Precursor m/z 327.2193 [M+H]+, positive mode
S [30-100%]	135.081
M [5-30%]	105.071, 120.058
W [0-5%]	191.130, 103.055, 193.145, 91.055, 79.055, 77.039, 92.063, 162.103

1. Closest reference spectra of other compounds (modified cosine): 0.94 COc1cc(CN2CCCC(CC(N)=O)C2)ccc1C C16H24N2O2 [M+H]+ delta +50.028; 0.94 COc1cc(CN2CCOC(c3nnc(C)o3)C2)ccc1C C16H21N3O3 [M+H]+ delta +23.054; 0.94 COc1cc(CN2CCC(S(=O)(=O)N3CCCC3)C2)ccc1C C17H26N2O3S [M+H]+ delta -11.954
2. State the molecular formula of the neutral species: C19H26N4O
3. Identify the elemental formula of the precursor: C19H27N4O+
4. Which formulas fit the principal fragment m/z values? 193.145 C10H17N4+, 191.130 C10H15N4+, 135.081 C9H11O+, 120.058 C6H6N3+, 105.071 C8H9+, 103.055 C8H7+
5. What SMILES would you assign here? COc1cc(CN2CCCC(c3n[nH]c(C4CC4)n3)C2)ccc1C
6. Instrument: Bruker timsTOF Pro 2
7. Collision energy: 40 eV
